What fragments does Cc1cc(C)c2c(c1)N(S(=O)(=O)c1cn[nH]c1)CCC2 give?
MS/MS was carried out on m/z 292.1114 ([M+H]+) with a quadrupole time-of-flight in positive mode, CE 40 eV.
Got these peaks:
145.089 100
160.112 75
144.081 40
133.007 25
130.065 18
69.044 16
158.096 7
132.080 5
68.037 4
143.086 3
105.070 3
186.116 2
Ion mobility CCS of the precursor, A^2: 170.8
